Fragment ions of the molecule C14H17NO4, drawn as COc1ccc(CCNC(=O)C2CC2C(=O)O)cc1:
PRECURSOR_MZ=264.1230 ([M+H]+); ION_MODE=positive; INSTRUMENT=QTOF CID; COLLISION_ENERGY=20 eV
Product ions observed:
135.081:100[C9H11O+] 246.113:22[C14H16NO3+] 113.024:6[C5H5O3+] 152.108:5[C9H14NO+]
CCS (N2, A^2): 157.8
